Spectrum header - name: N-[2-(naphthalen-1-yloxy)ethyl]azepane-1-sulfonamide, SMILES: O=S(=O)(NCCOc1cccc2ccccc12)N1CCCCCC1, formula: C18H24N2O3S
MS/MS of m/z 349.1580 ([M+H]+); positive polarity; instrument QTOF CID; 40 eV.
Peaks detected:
70.0667 = 5 = C4H8N+
81.0708 = 3 = C6H9+
96.0821 = 5 = C6H10N+
98.0975 = 75 = C6H12N+
100.1128 = 5 = C6H14N+
115.0551 = 6 = C9H7+
117.0702 = 4 = C9H9+
127.0548 = 5 = C10H7+
129.0706 = 4 = C10H9+
130.0659 = 4
143.0499 = 3 = C10H7O+
144.0580 = 33 = C10H8O+
145.0652 = 20 = C10H9O+
156.0815 = 23 = C11H10N+
158.0609 = 11
162.0591 = 100 = C6H12NO2S+
169.0648 = 3 = C12H9O+
186.0922 = 4 = C12H12NO+
205.1013 = 55
242.1539 = 7
